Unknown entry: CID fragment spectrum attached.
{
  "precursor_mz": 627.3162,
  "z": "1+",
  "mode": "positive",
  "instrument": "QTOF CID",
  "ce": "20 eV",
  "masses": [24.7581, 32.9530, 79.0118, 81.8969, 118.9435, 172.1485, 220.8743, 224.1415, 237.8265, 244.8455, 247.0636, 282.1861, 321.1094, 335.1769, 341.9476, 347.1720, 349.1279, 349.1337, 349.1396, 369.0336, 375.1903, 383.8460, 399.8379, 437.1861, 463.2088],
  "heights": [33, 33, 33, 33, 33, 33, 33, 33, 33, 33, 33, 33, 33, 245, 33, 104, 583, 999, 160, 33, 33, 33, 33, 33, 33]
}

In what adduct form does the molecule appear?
[2M+Na]+
Theoretical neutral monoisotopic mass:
302.1630
Parent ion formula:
C34H44N4NaO6+
Major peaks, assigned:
224.1415 C14H19NNa+
The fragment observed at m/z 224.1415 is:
C14H19NNa+
Formula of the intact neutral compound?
C17H22N2O3
Sum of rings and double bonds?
8
Q: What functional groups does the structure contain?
amide, benzene ring, morpholine
Predicted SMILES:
CNC(=O)C1CN(C(=O)c2ccc(C3CCC3)cc2)CCO1
